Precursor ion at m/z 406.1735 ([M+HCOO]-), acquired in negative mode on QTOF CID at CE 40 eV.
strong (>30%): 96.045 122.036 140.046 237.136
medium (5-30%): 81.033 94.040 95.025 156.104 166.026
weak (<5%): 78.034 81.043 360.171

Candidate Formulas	C17H23N5O4 (+0.8 ppm), C18H19N9 (-2.9 ppm), C16H28ClN3O4 (-4.3 ppm), C14H27N5O4S (-8.5 ppm); 52 CHNOPSFCl formulas within 10 ppm
Formula	C17H23N5O4
Fragments	237.136 C11H17N4O2-, 156.104 C8H14NO2-, 122.036 C5H4N3O-, 96.045 C5H6NO-, 95.025 C4H3N2O-, 94.040 C4H4N3-, 81.033 C5H5O-, 78.034 C5H4N-
Smiles	C1C(C)OC(C)CN1C(=O)Cn1cc(NC(=O)NCc2ccco2)cn1
